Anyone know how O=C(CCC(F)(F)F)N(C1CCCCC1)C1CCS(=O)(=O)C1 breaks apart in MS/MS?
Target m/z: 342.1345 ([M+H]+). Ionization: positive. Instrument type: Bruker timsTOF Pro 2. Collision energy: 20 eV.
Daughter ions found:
m_z = np.array([83.086,125.021,136.043,138.128,218.121,242.046,260.057,342.135])
abundance = np.array([54,96,433,50,435,64,1000,176])
assignment = ["C6H11+","C4H4F3O+","C4H10NO2S+","C9H16N+","C10H20NO2S+","C8H11F3NO2S+","C8H13F3NO3S+","C14H23F3NO3S+"]
Ion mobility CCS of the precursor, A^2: 169.9
